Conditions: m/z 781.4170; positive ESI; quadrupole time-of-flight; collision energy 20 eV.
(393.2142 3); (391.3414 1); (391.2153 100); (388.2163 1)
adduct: [2M+H]+
formula: C20H27FN4O3
